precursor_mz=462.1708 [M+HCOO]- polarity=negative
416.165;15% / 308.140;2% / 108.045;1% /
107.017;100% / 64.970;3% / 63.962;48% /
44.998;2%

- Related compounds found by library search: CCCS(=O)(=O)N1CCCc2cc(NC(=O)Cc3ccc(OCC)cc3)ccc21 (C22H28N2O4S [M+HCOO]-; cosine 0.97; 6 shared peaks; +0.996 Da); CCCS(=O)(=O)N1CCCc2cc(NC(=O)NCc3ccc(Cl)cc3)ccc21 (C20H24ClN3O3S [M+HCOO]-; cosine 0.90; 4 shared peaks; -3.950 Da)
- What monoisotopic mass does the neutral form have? 417.1722
- Formula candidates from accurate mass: C21H27N3O4S (+0.9 ppm), C19H32NO5PS (-3.1 ppm), C12H27N5O11 (+4.5 ppm); 62 CHNOPSFCl formulas within 5 ppm
- MolecularFormula: C21H27N3O4S
- Which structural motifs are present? aniline nitrogen; sulfonamide; urea; benzene ring
- Structure, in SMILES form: N(C(=O)Nc1ccc2c(c1)CCCN2S(=O)(=O)CCC)c1ccccc1OCC
- Instrument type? Orbitrap ID-X
- Collision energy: NCE 15/20/60 merged
